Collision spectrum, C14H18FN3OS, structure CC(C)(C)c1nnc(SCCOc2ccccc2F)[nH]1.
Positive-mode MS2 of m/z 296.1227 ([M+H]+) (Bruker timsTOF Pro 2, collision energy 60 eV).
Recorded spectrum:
142.0436 100
109.0451 40
91.0544 37
102.0122 35
95.0293 35
168.0592 27
128.0279 26
75.0228 21
83.0292 14
158.0747 13
157.0669 12
154.0437 11
156.0592 11
84.0680 10
74.0155 7
101.0389 7
144.0408 7
141.0356 6
83.0607 6
65.0388 5
CCS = 166.3
